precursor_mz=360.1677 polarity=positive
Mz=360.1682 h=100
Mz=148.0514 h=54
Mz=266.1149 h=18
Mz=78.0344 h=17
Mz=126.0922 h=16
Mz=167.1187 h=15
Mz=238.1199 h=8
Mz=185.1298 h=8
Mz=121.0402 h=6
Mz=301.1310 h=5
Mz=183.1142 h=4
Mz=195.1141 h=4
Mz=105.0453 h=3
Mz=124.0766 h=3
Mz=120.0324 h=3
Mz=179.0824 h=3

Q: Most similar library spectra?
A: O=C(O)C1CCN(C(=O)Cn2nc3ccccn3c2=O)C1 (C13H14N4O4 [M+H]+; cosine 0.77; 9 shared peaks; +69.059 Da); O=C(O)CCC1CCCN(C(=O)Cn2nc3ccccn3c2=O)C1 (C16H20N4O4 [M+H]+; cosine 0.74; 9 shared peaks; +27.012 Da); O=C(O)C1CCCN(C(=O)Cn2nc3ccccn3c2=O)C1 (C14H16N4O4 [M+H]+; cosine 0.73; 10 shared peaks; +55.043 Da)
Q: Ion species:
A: [M+H]+
Q: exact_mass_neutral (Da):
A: 359.1594
Q: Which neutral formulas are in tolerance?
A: C17H21N5O4 (+3.0 ppm), C12H30ClN5OS2 (+6.7 ppm), C18H22FN5S (+6.8 ppm), C10H26FN7O2S2 (+8.6 ppm); 61 CHNOPSFCl formulas within 10 ppm
Q: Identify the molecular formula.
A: C17H21N5O4
Q: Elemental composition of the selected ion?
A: C17H22N5O4+
Q: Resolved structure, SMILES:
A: CNC(=O)C12CCOCC1CN(C(=O)Cn1nc3ccccn3c1=O)C2
Q: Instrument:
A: Bruker timsTOF Pro 2
Q: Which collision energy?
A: 20/40/60 eV combined
Q: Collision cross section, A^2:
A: 184.9
